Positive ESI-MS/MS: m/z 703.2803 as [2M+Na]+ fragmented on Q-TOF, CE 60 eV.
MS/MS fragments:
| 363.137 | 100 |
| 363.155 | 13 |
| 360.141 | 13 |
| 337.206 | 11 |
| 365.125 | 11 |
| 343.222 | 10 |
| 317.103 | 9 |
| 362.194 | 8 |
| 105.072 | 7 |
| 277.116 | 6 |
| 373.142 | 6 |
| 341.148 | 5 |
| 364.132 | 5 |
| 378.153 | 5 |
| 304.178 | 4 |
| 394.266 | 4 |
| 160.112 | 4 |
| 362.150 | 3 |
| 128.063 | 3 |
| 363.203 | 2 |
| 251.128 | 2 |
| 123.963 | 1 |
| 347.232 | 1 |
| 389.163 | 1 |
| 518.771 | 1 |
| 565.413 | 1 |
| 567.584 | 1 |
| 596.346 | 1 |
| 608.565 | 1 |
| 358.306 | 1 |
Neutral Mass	340.1457
Formula	C16H24N2O4S
Fragments	160.112 C11H14N+
Smiles	c1cc(S(=O)(=O)NC(C)C)ccc1C(=O)N1CCC(C)C(O)C1
